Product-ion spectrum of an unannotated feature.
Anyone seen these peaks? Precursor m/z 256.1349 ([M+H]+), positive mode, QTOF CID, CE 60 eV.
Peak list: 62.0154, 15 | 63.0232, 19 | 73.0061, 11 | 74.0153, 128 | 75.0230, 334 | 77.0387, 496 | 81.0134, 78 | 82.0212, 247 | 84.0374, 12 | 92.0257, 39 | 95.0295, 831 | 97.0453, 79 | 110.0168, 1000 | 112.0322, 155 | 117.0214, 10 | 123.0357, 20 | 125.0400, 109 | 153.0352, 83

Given [M+H]+, one obtains M = 256.1349 - 1.0073 = 255.1276 Da.
10 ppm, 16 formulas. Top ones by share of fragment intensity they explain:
C13H18FNO3 +2.2 ppm, 99%
C16H17NO2 +6.6 ppm, 65%
C11H15F2N5 -7.6 ppm, 94%
Peak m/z 153.0352 is consistent with C8H6FO2+, a subformula of C13H18FNO3 but not of C11H15F2N5.
Selected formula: C13H18FNO3 (error +2.2 ppm, RDBE 5).
Peak-by-peak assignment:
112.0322 C6H5FO+, loss of C7H14NO2
110.0168 C6H3FO+, loss of C7H16NO2
95.0295 C6H4F+, loss of C7H15NO3
82.0212 C5H3F+, loss of C8H16NO3
77.0387 C6H5+, loss of C7H14FNO3; phenyl
75.0230 C6H3+, loss of C7H16FNO3
74.0153 C6H2+, loss of C7H17FNO3
Which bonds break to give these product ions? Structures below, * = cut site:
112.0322 *Oc1cccc(*)c1F
110.0168 *Oc1cccc(*)c1F
95.0295 *c1cccc(*)c1F
The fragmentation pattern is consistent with COc1cccc(C(=O)NC(CO)C(C)C)c1F, formula C13H18FNO3.
